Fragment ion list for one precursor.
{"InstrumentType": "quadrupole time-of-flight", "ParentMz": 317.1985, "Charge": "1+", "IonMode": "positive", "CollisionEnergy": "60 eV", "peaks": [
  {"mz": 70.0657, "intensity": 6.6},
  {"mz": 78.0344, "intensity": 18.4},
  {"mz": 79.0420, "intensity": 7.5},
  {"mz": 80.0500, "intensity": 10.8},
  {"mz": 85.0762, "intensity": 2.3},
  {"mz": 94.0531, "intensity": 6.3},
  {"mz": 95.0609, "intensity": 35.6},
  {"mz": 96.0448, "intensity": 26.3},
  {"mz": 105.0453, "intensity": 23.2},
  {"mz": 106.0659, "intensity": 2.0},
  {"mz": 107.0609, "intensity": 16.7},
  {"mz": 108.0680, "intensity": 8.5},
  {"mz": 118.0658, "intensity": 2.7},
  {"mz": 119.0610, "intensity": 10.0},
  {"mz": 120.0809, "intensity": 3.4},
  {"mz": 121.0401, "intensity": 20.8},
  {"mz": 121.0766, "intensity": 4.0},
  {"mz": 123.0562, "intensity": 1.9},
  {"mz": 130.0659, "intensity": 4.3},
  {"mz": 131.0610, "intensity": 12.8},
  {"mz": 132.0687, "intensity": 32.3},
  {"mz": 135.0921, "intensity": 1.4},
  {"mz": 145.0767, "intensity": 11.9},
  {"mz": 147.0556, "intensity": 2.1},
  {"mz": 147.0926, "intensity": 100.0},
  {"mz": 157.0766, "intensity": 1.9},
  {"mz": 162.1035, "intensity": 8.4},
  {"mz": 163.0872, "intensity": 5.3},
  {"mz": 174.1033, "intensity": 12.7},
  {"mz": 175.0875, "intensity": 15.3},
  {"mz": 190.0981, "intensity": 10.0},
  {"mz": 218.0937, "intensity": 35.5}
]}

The [M+H-CH3OH]+ assignment implies a neutral mass of 317.1985 + 31.0189 = 348.2174 Da.
Candidate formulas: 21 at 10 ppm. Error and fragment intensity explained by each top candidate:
C18H28N4O3 +3.7 ppm, 97%
C12H29N8O2P +6.7 ppm, 74%
C11H25FN10O2 +8.2 ppm, 75%
The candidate C18H28N4O3 wins on explained fragment intensity; error +3.7 ppm, RDBE 7.
Which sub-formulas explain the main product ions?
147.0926 C9H11N2+, loss of C8H14N2O2
132.0687 C8H8N2+, loss of C9H17N2O2
105.0453 C6H5N2+, loss of C11H20N2O2
96.0448 C5H6NO+, loss of C12H19N3O
95.0609 C5H7N2+, loss of C12H18N2O2
Substructure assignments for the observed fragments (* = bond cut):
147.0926 *CCN(CC*)c1ccccn1
95.0609 *N(*)c1ccccn1
Record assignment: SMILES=N1(C(=O)CCN2CC(OC)CC2CO)CCN(c2ccccn2)CC1; formula=C18H28N4O3
